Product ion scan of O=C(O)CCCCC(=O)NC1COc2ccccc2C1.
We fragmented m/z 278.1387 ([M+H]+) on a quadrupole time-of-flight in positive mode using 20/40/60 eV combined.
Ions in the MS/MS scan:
INTENSE [above 30% of base peak]: 105.0701 133.0655 260.1291. MODERATE [5-30%]: 77.0388 103.0546 150.0920 232.1338 278.1391.
Ion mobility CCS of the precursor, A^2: 165.7
